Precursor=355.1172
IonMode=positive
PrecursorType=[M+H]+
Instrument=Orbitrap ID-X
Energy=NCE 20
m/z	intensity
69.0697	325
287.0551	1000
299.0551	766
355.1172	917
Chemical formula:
C20H18O6
Name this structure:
Glycyrrhisoflavone
Propose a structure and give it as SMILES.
CC(C)=CCc1cc(-c2coc3cc(O)cc(O)c3c2=O)cc(O)c1O
